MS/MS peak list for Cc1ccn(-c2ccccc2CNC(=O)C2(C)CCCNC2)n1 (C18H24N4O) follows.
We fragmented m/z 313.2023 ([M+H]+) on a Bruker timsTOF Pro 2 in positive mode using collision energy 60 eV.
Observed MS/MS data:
peak_list <- data.frame(Mz = c(70.0651, 77.0389, 82.0650, 83.0729, 98.0965, 103.0544, 117.0571, 117.0701, 118.0653, 127.0545, 129.0573, 130.0655, 143.0736, 144.0813, 154.0657, 156.0687, 169.0761, 170.0837, 171.0921),
  abundance = c(0.54, 0.15, 0.09, 0.13, 1.00, 0.31, 0.10, 0.13, 0.16, 0.27, 0.17, 0.66, 0.16, 0.75, 0.41, 0.54, 0.07, 0.11, 0.74))
